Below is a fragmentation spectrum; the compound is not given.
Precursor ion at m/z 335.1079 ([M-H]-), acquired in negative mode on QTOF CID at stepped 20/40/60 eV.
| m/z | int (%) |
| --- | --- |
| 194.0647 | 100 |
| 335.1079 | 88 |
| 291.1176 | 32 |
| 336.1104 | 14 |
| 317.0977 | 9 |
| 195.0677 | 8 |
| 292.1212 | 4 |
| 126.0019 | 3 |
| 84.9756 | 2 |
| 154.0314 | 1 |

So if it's [M-H]-, the molecule itself is 335.1079 + 1.0073 = 336.1152 Da.
Formula: C16H20N2O4S, +2.4 ppm, RDBE 8 (one of 79 candidates at 10 ppm).
With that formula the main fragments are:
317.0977 C16H17N2O3S-, loss of water (H2O)
291.1176 C15H19N2O2S-, loss of carbon dioxide (CO2)
Pretty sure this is c1(C(=O)N2CC3CCCC3C2C(=O)O)csc(C2CCCO2)n1 - formula checks out as C16H20N2O4S.
